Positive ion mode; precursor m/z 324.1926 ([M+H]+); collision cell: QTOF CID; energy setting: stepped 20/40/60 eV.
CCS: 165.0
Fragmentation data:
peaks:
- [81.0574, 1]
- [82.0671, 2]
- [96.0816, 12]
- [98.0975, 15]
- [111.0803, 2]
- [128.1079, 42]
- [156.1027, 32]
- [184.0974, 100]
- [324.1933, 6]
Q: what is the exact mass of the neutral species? 323.1845
Which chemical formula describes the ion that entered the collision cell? C16H26N3O4+
What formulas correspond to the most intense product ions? 184.0974 C9H14NO3+, 156.1027 C8H14NO2+, 128.1079 C7H14NO+, 98.0975 C6H12N+, 96.0816 C6H10N+
Peak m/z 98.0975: C6H12N+
Mass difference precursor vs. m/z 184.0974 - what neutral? C7H12N2O
Elemental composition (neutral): C16H25N3O4
Deduced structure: COC1CCCCN(CC(=O)NCCc2c(C)noc2C)C1=O
